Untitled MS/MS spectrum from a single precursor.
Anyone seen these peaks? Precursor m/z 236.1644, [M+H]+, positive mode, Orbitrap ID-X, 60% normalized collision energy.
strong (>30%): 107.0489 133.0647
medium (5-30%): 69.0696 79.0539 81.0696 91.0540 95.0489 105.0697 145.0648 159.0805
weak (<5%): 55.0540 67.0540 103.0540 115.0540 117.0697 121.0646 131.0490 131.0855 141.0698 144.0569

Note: [M+H]+ assumed; M = 236.1644 - 1.0073 = 235.1571 Da.
Accurate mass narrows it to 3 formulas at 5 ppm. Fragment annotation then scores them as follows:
C14H21NO2 -0.4 ppm, 88%
C9H22ClN5 +3.2 ppm, 10%
C7H21N7S -3.4 ppm, 9%
m/z 95.0489 cannot arise from C9H22ClN5, but from C14H21NO2 it is readily C6H7O+.
Most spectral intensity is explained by C14H21NO2; it sits at -0.4 ppm with RDBE 5.
Product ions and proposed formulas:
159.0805 C11H11O+, loss of C3H11NO
145.0648 C10H9O+, loss of C4H13NO
133.0647 C9H9O+, loss of C5H13NO
107.0489 C7H7O+, loss of C7H15NO
105.0697 C8H9+, loss of C6H13NO2
91.0540 C7H7+, loss of C7H15NO2; benzyl/tropylium
81.0696 C6H9+, loss of C8H13NO2
79.0539 C6H7+, loss of C8H15NO2
69.0696 C5H9+, loss of C9H13NO2
Chemical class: Organic oxygen compounds > Organooxygen compounds > Alcohols and polyols
Record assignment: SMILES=NCC(c1ccc(O)cc1)C1(O)CCCCC1; formula=C14H21NO2
Caveat: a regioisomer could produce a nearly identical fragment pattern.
